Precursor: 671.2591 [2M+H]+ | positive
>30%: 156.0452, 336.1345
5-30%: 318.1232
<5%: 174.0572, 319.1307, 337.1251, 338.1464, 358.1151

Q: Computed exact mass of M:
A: 335.1270
Q: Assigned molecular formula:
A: C19H17N3O3
Q: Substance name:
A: N-[4-(2-carbamoylethoxy)phenyl]quinoline-8-carboxamide
Q: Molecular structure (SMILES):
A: c1(OCCC(N)=O)ccc(NC(=O)c2cccc3cccnc23)cc1
Q: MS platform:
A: Bruker timsTOF Pro 2
Q: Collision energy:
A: 40 eV
Q: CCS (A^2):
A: 245.0
